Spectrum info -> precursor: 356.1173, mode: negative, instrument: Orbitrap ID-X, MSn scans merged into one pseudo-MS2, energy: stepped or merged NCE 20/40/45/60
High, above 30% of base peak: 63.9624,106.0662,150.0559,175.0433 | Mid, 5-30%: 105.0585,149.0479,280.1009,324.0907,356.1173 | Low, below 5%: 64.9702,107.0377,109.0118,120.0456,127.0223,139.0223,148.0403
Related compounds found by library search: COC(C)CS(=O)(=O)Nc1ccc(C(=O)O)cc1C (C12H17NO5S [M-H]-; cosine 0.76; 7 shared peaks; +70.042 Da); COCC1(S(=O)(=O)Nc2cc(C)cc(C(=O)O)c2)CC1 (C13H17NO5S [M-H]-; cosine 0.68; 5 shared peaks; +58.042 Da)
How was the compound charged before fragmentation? [M-H]-
What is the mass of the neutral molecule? 357.1246
Formulas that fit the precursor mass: C16H23NO6S (-0.1 ppm), C10H22ClFN7O2P (+0.2 ppm), C12H20ClN9S (-1.4 ppm), C11H24ClN5O4S (+2.3 ppm), C17H19N5O2S (-3.8 ppm); 35 CHNOPSFCl formulas within 5 ppm
Molecular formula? C16H23NO6S
What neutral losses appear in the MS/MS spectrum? CH4O (methanol) to 324.0907
Resolved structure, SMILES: COC(CS(=O)(=O)Nc1ccc(C(=O)O)cc1C)C1CCOCC1
Give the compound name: 4-[2-methoxy-2-(oxan-4-yl)ethanesulfonamido]-3-methylbenzoic acid
